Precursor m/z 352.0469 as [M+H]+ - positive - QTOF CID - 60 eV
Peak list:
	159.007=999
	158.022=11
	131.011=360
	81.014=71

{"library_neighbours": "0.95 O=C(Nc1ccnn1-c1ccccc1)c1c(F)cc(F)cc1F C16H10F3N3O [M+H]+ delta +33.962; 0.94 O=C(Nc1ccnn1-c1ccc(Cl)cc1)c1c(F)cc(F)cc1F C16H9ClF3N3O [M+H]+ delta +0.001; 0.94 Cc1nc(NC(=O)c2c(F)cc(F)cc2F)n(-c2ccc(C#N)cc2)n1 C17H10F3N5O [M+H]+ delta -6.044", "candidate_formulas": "C13H10ClF4N3O2 (-0.4 ppm), C8H16ClFN3O7P (-0.6 ppm), C16H9ClF3N3O (+2.8 ppm), C12H10FN7OS2 (+6.8 ppm); 116 CHNOPSFCl formulas within 10 ppm", "formula": "C16H9ClF3N3O", "smiles": "O=C(Nc1ccnn1-c1cccc(Cl)c1)c1c(F)cc(F)cc1F", "name": "N-[1-(3-chlorophenyl)-1H-pyrazol-5-yl]-2,4,6-trifluorobenzamide"}
